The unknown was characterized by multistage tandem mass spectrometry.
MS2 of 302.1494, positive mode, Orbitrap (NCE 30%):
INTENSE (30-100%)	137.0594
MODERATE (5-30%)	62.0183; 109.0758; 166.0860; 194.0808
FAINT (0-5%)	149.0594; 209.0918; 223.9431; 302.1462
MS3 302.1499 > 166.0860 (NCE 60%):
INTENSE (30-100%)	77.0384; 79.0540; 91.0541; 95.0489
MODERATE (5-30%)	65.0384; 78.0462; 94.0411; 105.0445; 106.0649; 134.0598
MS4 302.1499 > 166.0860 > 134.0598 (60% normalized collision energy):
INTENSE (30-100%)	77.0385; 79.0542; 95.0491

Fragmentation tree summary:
C16H20N3O3+ -(C7H8N2O)-> C9H12NO2+ -(CH4O)-> C8H8NO+
Adduct	[M+H]+
Formula	C16H19N3O3
Smiles	COc1cccc(CNCc2cccnc2)c1OCC(N)=O
